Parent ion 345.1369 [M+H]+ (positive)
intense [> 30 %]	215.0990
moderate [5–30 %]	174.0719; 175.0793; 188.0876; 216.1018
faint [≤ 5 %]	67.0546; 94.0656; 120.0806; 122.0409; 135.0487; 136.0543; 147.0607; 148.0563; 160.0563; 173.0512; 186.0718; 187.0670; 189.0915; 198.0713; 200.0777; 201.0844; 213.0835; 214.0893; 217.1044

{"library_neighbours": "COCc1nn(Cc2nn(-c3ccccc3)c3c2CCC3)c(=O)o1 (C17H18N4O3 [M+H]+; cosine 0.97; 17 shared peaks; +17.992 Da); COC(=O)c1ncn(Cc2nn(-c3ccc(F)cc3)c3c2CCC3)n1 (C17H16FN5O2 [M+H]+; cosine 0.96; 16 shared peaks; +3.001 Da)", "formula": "C17H17FN4O3", "fragments": "215.0990 C13H12FN2+", "smiles": "COCc1nn(Cc2nn(-c3ccc(F)cc3)c3c2CCC3)c(=O)o1", "instrument": "Bruker timsTOF Pro 2", "collision_energy": "40 eV", "ccs": "183.0"}
